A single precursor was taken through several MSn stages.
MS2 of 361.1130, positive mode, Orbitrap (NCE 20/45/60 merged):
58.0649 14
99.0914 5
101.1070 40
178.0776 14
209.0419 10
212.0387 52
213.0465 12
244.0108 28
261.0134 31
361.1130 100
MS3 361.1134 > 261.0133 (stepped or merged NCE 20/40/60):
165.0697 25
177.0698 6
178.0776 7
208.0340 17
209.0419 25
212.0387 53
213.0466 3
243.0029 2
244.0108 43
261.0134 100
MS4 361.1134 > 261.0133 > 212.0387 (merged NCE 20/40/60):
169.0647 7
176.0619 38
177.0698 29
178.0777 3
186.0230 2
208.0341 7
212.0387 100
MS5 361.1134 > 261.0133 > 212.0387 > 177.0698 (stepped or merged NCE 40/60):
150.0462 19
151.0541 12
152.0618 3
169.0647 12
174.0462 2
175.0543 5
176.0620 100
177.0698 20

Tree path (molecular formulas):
C19H22ClN2OS+ -(C5H12N2)-> C14H10ClOS+ -(HOS)-> C14H9Cl+ -(Cl)-> C14H9+
The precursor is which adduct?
[M+H]+
Which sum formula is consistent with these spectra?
C19H21ClN2OS
Report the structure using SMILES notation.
CN1CCN(C2Cc3ccccc3[S+]([O-])c3ccc(Cl)cc32)CC1
